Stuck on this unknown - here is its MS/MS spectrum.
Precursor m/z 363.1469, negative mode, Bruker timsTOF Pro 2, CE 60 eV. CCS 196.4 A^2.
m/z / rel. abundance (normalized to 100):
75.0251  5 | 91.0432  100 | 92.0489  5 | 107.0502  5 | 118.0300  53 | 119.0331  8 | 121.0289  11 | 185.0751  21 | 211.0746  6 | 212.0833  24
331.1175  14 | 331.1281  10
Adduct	[M-H]-
Neutral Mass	364.1535
Precursor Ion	C20H19N4O3-
Fragments	185.0751 C11H9N2O-; 118.0300 C7H4NO-; 107.0502 C7H7O-; 91.0432 C6H5N-; 75.0251 C6H3-
Formula	C20H20N4O3
Rdbe	13
Groups	amide; methoxy; carbamate; benzene ring; pyrazole
Smiles	COC(=O)Nc1cccc(C(=O)Nc2cc(C)nn2-c2ccc(C)cc2)c1
Name	methyl N-(3-{[3-methyl-1-(4-methylphenyl)-1H-pyrazol-5-yl]carbamoyl}phenyl)carbamate
